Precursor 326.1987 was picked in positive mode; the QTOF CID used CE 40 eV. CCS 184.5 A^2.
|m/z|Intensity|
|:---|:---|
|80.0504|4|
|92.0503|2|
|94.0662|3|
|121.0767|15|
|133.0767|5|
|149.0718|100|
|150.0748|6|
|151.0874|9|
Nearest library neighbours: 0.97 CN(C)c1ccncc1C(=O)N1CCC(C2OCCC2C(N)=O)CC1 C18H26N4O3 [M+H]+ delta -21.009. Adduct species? [M+H-NH3]+. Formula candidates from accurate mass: C15H27FN6O2 (+0.1 ppm), C10H28ClFN10 (+2.6 ppm), C18H26N6O (+3.4 ppm), C10H30N8O3S (+5.3 ppm), C12H31ClN6O3 (+9.8 ppm); 25 CHNOPSFCl formulas within 10 ppm. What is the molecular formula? C18H26N6O. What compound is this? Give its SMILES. CN(CC1CCCN(C)C1c1ccnn1C)c1ccnc(C(N)=O)c1.
